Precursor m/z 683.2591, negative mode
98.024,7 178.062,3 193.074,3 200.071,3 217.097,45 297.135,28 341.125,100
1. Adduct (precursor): [2M-H]-
2. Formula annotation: C17H18N4O4
3. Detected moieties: carboxylic acid, amide, lactam, benzene ring, pyrazole
4. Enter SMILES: O=C(O)Cn1ccc(NC(=O)C2CC(=O)N(Cc3ccccc3)C2)n1
5. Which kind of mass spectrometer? Bruker timsTOF Pro 2
6. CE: stepped 20/40/60 eV
7. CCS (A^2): 252.0
